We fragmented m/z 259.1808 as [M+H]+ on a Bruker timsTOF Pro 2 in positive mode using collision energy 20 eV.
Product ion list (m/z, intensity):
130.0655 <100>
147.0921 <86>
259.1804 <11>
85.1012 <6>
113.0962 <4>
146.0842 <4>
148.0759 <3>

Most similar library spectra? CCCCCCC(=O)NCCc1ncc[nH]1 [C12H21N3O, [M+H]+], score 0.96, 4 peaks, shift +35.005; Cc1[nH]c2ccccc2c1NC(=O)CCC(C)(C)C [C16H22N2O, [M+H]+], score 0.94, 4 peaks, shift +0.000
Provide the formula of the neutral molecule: C16H22N2O
Elemental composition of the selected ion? C16H23N2O+
Compound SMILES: CCC(CC)CC(=O)Nc1c(C)[nH]c2ccccc12
